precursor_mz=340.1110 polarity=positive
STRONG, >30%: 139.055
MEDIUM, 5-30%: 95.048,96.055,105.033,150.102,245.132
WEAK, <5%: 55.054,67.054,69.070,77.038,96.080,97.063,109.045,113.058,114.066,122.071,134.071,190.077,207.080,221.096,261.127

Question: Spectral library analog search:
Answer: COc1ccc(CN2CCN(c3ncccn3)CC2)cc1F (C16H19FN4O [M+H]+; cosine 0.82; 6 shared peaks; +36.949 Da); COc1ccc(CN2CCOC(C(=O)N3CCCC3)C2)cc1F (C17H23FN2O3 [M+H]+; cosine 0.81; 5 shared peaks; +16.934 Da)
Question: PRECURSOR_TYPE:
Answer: [M+H]+
Question: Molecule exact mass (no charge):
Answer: 339.1053
Question: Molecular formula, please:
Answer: C15H18FN3O3S
Question: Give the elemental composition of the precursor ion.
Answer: C15H19FN3O3S+
Question: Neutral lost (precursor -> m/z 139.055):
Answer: C7H11N3O2S
Question: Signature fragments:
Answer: 109.045 = fluorobenzyl; 77.038 = phenyl
Question: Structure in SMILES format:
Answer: COc1ccc(CS(=O)(=O)c2nnc3n2CCCCC3)cc1F
Question: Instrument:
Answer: Orbitrap ID-X
Question: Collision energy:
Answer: NCE 60%
